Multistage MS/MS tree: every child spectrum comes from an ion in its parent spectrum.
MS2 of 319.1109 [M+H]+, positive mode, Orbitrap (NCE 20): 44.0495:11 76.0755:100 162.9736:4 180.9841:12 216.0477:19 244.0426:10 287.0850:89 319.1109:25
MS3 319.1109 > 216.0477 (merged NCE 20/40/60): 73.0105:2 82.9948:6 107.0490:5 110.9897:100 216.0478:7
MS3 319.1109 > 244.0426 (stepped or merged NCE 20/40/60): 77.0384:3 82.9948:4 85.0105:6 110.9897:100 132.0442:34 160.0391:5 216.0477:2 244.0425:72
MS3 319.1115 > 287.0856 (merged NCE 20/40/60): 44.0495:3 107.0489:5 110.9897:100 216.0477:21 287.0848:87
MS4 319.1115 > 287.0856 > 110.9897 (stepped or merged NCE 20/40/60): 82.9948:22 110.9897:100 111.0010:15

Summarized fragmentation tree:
C16H19N2O3S+ -(C4H9NO2)-> C12H10NOS+
C16H19N2O3S+ -(C3H9NO)-> C13H10NO2S+
C16H19N2O3S+ -(CH4O)-> C15H15N2O2S+ -(C10H12N2O)-> C5H3OS+
1. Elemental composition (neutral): C16H18N2O3S
2. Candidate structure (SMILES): COCCNC(=O)Cc1ccc(NC(=O)c2ccsc2)cc1
